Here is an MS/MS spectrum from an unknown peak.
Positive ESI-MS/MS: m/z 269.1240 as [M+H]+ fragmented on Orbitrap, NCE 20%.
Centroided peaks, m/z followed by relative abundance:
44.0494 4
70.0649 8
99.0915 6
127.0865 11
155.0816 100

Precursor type [M+H]+; M(neutral) = 269.1240 - 1.0073 = 268.1167 Da.
8 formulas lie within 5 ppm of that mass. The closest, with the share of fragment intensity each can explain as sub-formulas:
C9H18F2N4OS -0.8 ppm, 23%
C11H16N4O4 -1.6 ppm, 100%
C11H19ClF2N2O +4.9 ppm, 23%
The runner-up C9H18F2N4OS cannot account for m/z 155.0816, which C11H16N4O4 explains as C7H11N2O2+.
Most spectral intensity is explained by C11H16N4O4; it sits at -1.6 ppm with RDBE 6.
Candidate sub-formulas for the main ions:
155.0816 C7H11N2O2+, loss of C4H6N2O2
127.0865 C6H11N2O+, loss of C5H6N2O3
99.0915 C5H11N2+, loss of C6H6N2O4
70.0649 C4H8N+, loss of C7H9N3O4
44.0494 C2H6N+, loss of C9H11N3O4
What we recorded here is Dexrazoxane, with formula C11H16N4O4 and SMILES CC(CN1CC(=O)NC(=O)C1)N1CC(=O)NC(=O)C1.
